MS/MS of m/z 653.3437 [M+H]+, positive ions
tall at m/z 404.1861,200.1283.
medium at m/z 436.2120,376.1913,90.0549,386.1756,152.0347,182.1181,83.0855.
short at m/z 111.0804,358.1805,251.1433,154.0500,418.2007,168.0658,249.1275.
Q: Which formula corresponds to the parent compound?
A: C36H48N2O9
Q: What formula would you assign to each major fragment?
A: 436.2120 C26H30NO5+, 404.1861 C25H26NO4+, 386.1756 C25H24NO3+, 376.1913 C24H26NO3+, 200.1283 C10H18NO3+, 182.1181 C10H16NO2+, 90.0549 C3H8NO2+, 83.0855 C6H11+
Q: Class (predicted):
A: Organic acids and derivatives > Carboxylic acids and derivatives
Q: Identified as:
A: Hydroxymycotrienin A
Q: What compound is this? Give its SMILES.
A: COC1C=CC=CC=CCC(OC(=O)C(C)NC(=O)C2CCCCC2)C(C)C(O)C(C)=CCCC2=C(O)C(=O)C=C(NC(=O)C1)C2=O
Q: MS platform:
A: Orbitrap ID-X
Q: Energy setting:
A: NCE 20
